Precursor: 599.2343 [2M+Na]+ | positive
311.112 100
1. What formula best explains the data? C14H16N4O3
2. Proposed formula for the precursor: C28H32N8NaO6+
3. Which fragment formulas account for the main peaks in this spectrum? 311.112 C14H16N4NaO3+
4. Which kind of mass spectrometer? Bruker timsTOF Pro 2
5. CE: 20 eV
6. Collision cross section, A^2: 230.6
